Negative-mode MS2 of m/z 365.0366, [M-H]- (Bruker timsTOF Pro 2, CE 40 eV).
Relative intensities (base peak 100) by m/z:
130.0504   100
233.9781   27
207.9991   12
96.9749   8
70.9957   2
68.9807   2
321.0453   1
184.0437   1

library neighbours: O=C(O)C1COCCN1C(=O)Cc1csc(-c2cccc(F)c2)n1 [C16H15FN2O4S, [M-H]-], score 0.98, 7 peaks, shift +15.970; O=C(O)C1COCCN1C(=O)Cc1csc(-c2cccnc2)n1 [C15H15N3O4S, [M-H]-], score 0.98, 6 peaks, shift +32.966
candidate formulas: C16H15ClN2O4S (-0.6 ppm), C18H6N8S (+0.7 ppm), C13H18O8S2 (-1.2 ppm), C11H9F3N4O7 (+4.2 ppm), C12H10F4N4O3S (+7.9 ppm); 170 CHNOPSFCl formulas within 10 ppm
formula: C16H15ClN2O4S
fragments: 233.9781 C11H5ClNOS-, 207.9991 C10H7ClNS-, 130.0504 C5H8NO3-
rdbe: 10
smiles: O=C(O)C1COCCN1C(=O)Cc1csc(-c2ccc(Cl)cc2)n1
